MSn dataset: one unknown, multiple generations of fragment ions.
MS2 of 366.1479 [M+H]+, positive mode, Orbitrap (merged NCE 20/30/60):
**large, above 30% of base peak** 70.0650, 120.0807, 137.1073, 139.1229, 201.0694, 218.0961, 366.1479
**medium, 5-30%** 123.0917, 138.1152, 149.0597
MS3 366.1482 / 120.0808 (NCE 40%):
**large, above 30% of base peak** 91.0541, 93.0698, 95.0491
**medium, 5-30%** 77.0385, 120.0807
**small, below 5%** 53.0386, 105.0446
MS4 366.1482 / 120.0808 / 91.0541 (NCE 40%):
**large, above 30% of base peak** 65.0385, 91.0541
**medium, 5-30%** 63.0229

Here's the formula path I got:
C17H24N3O4S+, minus C9H14N2O4S gives C8H10N+, minus CH3N gives C7H7+
FORMULA	C17H23N3O4S
SMILES	CCc1nn(C)c(CC)c1S(=O)(=O)NC(C(=O)O)c1cccc(C)c1
